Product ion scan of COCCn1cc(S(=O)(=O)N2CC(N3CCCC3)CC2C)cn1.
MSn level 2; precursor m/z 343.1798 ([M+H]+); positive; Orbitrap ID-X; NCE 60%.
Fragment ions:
207.044 4
189.033 13
138.127 7
130.991 7
112.099 65
111.091 100
98.096 13
97.088 4
94.065 5
84.080 14
83.060 4
82.065 6
70.065 5
69.044 4
59.049 16
56.049 6
